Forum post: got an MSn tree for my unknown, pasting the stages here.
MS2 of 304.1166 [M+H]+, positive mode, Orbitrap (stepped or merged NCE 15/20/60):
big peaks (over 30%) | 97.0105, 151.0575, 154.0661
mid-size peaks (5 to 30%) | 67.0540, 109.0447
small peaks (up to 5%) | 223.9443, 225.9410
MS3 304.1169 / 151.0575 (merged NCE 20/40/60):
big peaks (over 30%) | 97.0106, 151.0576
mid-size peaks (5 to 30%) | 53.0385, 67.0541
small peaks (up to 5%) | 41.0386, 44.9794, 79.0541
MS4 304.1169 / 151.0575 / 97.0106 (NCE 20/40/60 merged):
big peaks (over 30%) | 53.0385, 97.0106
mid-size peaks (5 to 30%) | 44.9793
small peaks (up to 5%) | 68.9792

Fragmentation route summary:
C17H19FNOS+, minus C8H8FNO gives C9H11S+, minus C4H6 gives C5H5S+
1. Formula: C17H18FNOS
2. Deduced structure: O=C(Cc1ccc(F)cc1)NC1(c2cccs2)CCCC1
